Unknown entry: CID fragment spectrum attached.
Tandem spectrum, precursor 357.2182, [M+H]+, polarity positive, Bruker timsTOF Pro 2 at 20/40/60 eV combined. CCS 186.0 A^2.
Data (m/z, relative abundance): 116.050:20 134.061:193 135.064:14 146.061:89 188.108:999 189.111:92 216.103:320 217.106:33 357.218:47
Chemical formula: C21H28N2O3
Deduced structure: CC(C)C(C(=O)N1CCC(O)C12CCCC2)N1Cc2ccccc2C1=O
